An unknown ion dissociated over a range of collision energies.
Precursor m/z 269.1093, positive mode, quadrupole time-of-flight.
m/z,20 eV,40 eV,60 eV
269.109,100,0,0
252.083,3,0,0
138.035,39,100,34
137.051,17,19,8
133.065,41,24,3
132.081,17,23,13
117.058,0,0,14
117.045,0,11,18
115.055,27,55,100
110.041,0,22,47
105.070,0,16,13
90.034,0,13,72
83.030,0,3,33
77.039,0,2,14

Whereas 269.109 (C16H14FN2O+) is the most intense fragment under gentle conditions, 115.055 (C9H7+) prevails under harsh ones.
adduct	[M+H]+
fragments	137.051 C7H6FN2+, 133.065 C9H9O+, 132.081 C9H10N+, 117.058 C8H7N+, 117.045 C7H5N2+, 115.055 C9H7+, 110.041 C6H5FN+, 105.070 C8H9+
formula	C16H13FN2O
smiles	N#Cc1c(F)cccc1NC1c2ccccc2CC1O
